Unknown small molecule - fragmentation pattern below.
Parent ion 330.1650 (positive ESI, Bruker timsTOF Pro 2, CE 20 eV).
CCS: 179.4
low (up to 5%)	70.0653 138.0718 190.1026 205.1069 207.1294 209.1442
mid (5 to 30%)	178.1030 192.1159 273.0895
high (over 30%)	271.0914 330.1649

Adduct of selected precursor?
[M+H]+
Chemical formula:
C15H24FN3O2S
Putative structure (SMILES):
Cc1cc(F)ccc1N1CCCC(NS(=O)(=O)NC(C)C)C1
